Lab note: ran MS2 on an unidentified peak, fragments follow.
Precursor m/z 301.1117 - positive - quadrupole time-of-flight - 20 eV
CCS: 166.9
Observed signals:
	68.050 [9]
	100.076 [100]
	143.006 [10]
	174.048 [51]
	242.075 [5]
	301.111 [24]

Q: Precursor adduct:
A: [M+H]+
Q: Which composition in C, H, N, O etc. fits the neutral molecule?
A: C14H18ClFN2O2
Q: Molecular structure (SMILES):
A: COC1CNC(C(=O)N(C)Cc2ccc(F)cc2Cl)C1
